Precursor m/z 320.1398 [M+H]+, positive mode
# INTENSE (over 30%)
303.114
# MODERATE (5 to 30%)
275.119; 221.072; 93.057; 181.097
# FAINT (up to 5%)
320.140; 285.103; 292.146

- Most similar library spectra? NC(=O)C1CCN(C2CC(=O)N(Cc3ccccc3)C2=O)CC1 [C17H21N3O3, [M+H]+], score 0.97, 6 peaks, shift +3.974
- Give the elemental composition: C16H18FN3O3
- Assign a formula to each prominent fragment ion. 303.114 C16H16FN2O3+; 275.119 C15H16FN2O2+; 221.072 C11H10FN2O2+; 181.097 C9H13N2O2+; 93.057 C6H7N+
- In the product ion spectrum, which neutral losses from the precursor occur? H3N (ammonia) to 303.114; CH3NO (formamide (or NH3 + CO)) to 275.119
- Molecular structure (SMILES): NC(=O)C1CCN(C2CC(=O)N(c3cccc(F)c3)C2=O)CC1
- Which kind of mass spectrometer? Orbitrap ID-X
- Collision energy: NCE 30%
